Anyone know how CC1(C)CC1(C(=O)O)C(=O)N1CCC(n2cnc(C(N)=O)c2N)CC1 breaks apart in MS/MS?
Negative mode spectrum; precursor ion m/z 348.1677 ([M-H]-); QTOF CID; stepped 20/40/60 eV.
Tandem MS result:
```text
107.0355 = 0.03
108.0195 = 0.05
112.0762 = 0.04
125.0471 = 1.00
191.0937 = 0.16
304.1777 = 0.20
348.1673 = 0.04
```
